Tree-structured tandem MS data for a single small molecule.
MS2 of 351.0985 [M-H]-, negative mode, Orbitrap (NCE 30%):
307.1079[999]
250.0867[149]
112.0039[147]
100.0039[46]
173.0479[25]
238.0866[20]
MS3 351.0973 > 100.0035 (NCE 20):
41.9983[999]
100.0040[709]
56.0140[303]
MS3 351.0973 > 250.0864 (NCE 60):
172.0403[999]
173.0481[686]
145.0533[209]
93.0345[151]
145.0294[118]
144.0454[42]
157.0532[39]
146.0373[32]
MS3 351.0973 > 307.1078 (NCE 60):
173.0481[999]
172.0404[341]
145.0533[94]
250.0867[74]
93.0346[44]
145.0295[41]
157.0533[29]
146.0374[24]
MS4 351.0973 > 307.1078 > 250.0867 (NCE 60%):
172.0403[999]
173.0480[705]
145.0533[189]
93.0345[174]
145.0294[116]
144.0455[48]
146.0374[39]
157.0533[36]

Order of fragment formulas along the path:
C19H15N2O5- -(C16H13NO2)-> C3H2NO3-
C19H15N2O5- -(C3H3NO3)-> C16H12NO2-
C19H15N2O5- -(CO2)-> C18H15N2O3- -(C2H3NO)-> C16H12NO2-
{"formula": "C19H16N2O5", "class": "Amino acids, peptides, and analogues", "smiles": "Cc1nc(C(=O)NCC(=O)O)c(O)c2ccc(Oc3ccccc3)cc12", "name": "Roxadustat"}
